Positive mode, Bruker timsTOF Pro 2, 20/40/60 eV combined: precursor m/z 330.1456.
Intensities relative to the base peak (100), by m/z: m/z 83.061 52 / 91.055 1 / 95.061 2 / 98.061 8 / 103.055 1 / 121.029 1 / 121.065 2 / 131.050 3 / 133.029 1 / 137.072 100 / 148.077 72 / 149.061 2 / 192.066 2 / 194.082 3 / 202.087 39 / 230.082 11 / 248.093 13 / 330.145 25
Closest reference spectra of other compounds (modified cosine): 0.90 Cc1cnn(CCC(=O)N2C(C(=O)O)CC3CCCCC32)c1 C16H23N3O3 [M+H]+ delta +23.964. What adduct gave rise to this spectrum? [M+H]+. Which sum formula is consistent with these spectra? C17H19N3O4. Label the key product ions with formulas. 248.093 C13H14NO4+, 230.082 C13H12NO3+, 202.087 C12H12NO2+, 148.077 C9H10NO+, 137.072 C7H9N2O+, 131.050 C9H7O+, 98.061 C5H8NO+, 83.061 C4H7N2+. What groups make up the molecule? carboxylic acid; amide; benzene ring; pyrazole. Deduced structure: C(=O)(O)C1c2ccccc2OCCN1C(=O)CCn1cc(C)cn1. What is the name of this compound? 4-[3-(4-methyl-1H-pyrazol-1-yl)propanoyl]-2,3,4,5-tetrahydro-1,4-benzoxazepine-5-carboxylic acid.
